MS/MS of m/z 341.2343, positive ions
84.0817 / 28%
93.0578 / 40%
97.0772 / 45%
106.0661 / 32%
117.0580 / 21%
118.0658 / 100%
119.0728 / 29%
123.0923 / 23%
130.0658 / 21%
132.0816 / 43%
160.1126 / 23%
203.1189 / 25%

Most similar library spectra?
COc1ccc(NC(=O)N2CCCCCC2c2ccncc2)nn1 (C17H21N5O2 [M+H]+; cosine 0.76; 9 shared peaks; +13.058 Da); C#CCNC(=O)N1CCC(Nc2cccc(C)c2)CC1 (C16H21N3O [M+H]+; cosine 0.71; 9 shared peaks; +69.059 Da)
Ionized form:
[M+H]+
Which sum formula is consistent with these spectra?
C20H28N4O
Calculated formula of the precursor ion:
C20H29N4O+
Top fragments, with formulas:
132.0816 C9H10N+, 118.0658 C8H8N+, 106.0661 C7H8N+, 97.0772 C5H9N2+, 93.0578 C6H7N+
Elucidated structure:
Cc1cc(C)n(C(C)CC(=O)N2CCCCCC2c2ccncc2)n1
Instrument:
Bruker timsTOF Pro 2
Which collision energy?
60 eV
CCS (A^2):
185.5
